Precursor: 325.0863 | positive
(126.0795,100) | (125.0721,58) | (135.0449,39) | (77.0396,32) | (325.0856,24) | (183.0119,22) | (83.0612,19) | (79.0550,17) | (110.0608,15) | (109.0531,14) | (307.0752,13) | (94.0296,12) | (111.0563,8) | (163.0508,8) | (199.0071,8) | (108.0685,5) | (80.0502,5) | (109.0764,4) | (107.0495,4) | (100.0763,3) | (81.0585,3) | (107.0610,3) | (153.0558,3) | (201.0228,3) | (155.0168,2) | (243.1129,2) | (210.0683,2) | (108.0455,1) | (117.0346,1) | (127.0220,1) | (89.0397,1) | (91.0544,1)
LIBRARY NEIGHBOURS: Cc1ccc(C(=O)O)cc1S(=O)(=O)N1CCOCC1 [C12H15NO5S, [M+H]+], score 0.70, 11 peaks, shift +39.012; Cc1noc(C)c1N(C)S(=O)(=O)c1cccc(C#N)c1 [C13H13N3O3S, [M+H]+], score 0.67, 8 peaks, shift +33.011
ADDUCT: [M+H]+
NEUTRAL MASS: 324.0780
CANDIDATE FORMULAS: C13H14FN4O3P (+0.8 ppm), C13H21ClO5S (-2.5 ppm), C14H16N2O5S (+3.2 ppm), C17H21ClS2 (+5.3 ppm), C11H12N6O6 (-8.7 ppm); 86 CHNOPSFCl formulas within 10 ppm
FORMULA: C14H16N2O5S
FRAGMENTS: 183.0119 C8H7O3S+, 135.0449 C8H7O2+, 126.0795 C6H10N2O+, 125.0721 C6H9N2O+, 110.0608 C6H8NO+, 83.0612 C4H7N2+, 79.0550 C6H7+, 77.0396 C6H5+
DIAGNOSTIC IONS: 77.0396 = phenyl
SMILES: N(c1c(CC)noc1C)S(=O)(=O)c1ccc(C(=O)O)c(C)c1
NAME: 4-[(3-ethyl-5-methyl-1,2-oxazol-4-yl)sulfamoyl]-2-methylbenzoic acid
INSTRUMENT: Bruker timsTOF Pro 2
COLLISION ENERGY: 20/40/60 eV combined
CCS: 175.5
